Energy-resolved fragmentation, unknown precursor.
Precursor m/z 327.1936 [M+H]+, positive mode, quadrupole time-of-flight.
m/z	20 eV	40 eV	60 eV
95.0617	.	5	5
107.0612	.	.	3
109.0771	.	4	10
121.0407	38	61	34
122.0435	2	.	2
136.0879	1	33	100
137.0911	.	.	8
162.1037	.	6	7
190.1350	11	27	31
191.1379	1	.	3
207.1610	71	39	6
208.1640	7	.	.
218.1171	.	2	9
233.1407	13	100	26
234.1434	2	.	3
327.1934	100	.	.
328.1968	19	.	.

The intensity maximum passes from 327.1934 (C17H23N6O+) at low energy to 136.0879 (C7H10N3+) at high energy.
Q: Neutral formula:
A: C17H22N6O
Q: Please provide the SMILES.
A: CCc1cc(N2CCC(NC(=O)Nc3cccnc3)CC2)ncn1
Q: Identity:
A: 3-[1-(6-ethylpyrimidin-4-yl)piperidin-4-yl]-1-(pyridin-3-yl)urea
